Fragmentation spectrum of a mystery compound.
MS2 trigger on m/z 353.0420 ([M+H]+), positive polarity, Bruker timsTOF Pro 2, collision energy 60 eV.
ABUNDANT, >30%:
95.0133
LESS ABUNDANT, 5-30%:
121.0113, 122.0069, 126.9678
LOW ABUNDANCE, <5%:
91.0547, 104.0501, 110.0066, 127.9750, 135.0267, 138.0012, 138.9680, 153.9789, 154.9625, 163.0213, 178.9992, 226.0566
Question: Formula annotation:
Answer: C18H12N2O2S2
Question: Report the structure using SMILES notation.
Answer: c1(NC(=O)c2ccco2)sc(-c2ccccc2)nc1-c1cccs1
